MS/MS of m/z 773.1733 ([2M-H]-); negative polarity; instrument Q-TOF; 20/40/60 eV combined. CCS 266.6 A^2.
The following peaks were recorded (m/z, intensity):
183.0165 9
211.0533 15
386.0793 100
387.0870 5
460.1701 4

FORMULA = C18H17N3O5S
FRAGMENTS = 211.0533 C9H11N2O2S-
SMILES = COc1cc(C#N)ccc1OCC(=O)N1CCc2cc(S(N)(=O)=O)ccc21
